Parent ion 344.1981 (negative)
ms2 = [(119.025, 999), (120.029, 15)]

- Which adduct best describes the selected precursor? [M-H]-
- Which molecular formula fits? C19H27N3O3
- Formula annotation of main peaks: 119.025 C6H3N2O-
- Best-matching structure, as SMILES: c1cc(C#N)cnc1OC1CCC(NC(=O)C(O)C(C)(C)CC)CC1
- Identify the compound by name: N-{4-[(5-cyanopyridin-2-yl)oxy]cyclohexyl}-2-hydroxy-3,3-dimethylpentanamide
- Which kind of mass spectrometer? Bruker timsTOF Pro 2
- Energy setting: 20 eV
- CCS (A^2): 204.6
